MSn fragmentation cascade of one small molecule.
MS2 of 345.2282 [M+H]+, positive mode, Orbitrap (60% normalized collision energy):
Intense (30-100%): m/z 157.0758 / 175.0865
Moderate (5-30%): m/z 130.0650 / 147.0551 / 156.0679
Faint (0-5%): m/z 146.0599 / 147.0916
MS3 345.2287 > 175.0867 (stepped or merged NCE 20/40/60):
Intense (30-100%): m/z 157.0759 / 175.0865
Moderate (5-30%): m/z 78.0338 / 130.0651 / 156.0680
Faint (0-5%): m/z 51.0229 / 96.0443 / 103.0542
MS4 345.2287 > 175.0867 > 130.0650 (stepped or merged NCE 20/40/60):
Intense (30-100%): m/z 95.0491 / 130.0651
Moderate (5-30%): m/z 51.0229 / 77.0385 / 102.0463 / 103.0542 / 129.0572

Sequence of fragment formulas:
C19H29N4O2+ -(C9H18N2O)-> C10H11N2O+ -(CH3NO)-> C9H8N+
{"formula": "C19H28N4O2", "smiles": "CC(C)C(=O)NC1CCCN(C(=O)c2cccnc2N2CCCC2)C1"}
